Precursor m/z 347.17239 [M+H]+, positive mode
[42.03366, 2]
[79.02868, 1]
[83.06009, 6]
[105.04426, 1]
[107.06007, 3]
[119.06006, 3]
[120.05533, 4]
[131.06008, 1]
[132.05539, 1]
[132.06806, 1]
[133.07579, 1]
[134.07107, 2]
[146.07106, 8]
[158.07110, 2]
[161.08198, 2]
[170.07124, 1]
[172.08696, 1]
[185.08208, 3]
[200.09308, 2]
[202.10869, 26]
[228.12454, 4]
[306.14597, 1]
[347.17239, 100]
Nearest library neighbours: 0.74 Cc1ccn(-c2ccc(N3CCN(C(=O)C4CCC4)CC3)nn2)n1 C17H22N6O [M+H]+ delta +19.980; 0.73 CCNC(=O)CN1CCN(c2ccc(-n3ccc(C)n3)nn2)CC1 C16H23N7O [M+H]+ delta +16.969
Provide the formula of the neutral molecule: C18H18N8
Write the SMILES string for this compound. Cc1ccn(-c2ccc(N3CCN(c4cccnc4C#N)CC3)nn2)n1
MS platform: Orbitrap ID-X
Which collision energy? merged NCE 20/45/60
